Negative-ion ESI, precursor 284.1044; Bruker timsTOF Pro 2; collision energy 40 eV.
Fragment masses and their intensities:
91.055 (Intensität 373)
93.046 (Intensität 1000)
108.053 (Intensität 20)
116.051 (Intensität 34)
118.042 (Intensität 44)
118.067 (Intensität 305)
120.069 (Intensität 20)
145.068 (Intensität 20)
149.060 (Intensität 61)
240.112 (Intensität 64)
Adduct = [M-H]-
Formula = C15H15N3O3
Rdbe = 10
Smiles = Cc1nccc(C(=O)NC(Cc2ccccc2)C(=O)O)n1
